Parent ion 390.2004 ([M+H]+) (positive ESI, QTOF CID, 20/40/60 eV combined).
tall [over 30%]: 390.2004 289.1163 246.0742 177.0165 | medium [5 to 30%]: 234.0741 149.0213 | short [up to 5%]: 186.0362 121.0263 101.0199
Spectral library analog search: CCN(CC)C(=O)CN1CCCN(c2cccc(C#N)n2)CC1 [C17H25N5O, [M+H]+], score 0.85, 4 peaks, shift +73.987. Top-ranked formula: C18H26F3N3O3. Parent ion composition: C18H27F3N3O3+. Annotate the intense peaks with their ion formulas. 289.1163 C13H16F3N2O2+; 246.0742 C11H11F3NO2+; 234.0741 C10H11F3NO2+; 186.0362 C8H6F2NO2+; 177.0165 C7H4F3O2+; 149.0213 C6H4F3O+. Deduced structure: C1CCN(CC(=O)N(CC)CC)CCN1C(=O)c1cc(C)oc1C(F)(F)F.
